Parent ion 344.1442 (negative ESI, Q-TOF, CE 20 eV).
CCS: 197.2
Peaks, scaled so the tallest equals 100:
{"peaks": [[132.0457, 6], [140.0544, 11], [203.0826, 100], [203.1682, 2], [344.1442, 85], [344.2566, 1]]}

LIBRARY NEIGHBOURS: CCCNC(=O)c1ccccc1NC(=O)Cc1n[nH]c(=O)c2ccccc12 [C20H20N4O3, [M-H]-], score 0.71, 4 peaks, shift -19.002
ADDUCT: [M-H]-
CANDIDATE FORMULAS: C18H23N3O2S (+1.1 ppm), C10H19N9O5 (+1.6 ppm), C12H26Cl2FN5O (+4.7 ppm), C14H23N3O7 (-6.2 ppm); 56 CHNOPSFCl formulas within 10 ppm
FORMULA: C18H23N3O2S
FRAGMENTS: 203.0826 C11H11N2O2-, 140.0544 C7H10NS-, 132.0457 C8H6NO-
GROUPS: amide; benzene ring; thiazole
SMILES: CCNC(=O)c1ccc(NC(=O)c2cnc(C(C)(C)C)s2)c(C)c1
